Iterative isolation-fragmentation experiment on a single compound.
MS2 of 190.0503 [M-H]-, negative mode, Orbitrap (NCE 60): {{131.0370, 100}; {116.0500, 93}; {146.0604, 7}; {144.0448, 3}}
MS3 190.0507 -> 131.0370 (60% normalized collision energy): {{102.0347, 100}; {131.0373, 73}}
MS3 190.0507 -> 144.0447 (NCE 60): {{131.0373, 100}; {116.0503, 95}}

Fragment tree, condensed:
C10H8NO3- -(C2H3O2)-> C8H5NO-
C10H8NO3- -(CH2O2)-> C9H6NO-
formula	C10H9NO3
smiles	O=C(O)CN1C(=O)Cc2ccccc21
